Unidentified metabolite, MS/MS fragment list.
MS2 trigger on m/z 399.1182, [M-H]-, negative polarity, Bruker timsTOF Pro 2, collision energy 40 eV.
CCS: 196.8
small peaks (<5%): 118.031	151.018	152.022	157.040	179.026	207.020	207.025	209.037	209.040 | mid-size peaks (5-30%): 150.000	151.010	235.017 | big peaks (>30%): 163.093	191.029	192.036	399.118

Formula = C21H21FN2O3S
Groups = ester, benzene ring, thiophene, pyrimidine, aryl fluoride
Smiles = Cc1sc2nc(COC(=O)C3(c4ccccc4F)CCCC3)[nH]c(=O)c2c1C
